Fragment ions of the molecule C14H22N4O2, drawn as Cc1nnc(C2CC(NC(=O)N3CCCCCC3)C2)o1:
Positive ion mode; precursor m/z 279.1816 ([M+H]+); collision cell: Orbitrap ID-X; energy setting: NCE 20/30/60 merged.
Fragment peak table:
LARGE (over 30%): [55.0540 [C4H7+]	100.1118 [C6H14N+]	126.0911 [C7H12NO+]	139.0500	180.0768 [C8H10N3O2+]]
MEDIUM (5 to 30%): [83.0852 [C6H11+]	98.0961 [C6H12N+]	112.0389	137.0707 [C7H9N2O+]	140.0340	181.0972	279.1818 [C14H23N4O2+]]
SMALL (up to 5%): [81.0696 [C6H9+]	83.0237 [C3H3N2O+]	94.0284 [C5H4NO+]	135.0550 [C7H7N2O+]]
